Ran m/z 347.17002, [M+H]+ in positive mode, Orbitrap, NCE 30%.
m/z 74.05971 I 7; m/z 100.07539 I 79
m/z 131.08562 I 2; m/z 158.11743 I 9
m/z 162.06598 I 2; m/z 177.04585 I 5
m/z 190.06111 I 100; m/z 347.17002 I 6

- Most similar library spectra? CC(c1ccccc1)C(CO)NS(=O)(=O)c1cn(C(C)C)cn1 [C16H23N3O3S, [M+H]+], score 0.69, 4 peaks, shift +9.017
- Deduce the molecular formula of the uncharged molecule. C17H22N4O4
- Precursor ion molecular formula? C17H23N4O4+
- Identify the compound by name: N-[3-(furan-2-yl)-1-methyl-1H-pyrazol-5-yl]-1,8-dioxa-4-azaspiro[5.5]undecane-4-carboxamide
- What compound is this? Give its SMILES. Cn1nc(-c2ccco2)cc1NC(=O)N1CCOC2(CCCOC2)C1
